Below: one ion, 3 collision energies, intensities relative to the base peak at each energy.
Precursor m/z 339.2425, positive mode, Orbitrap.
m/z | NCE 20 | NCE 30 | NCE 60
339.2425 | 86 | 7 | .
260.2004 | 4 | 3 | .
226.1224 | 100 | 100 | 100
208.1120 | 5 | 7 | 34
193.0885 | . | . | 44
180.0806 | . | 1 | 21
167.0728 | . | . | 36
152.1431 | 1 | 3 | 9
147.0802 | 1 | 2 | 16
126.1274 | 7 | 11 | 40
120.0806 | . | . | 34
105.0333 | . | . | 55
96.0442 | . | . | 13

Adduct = [M+H]+
Fragments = 226.1224 C15H16NO+; 208.1120 C15H14N+; 193.0885 C14H11N+; 180.0806 C13H10N+; 167.0728 C12H9N+; 147.0802 C10H11O+; 126.1274 C8H16N+; 120.0806 C8H10N+
Formula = C22H30N2O
Name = Pirmenol
Smiles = CC1CCCC(C)N1CCCC(O)(c1ccccc1)c1ccccn1
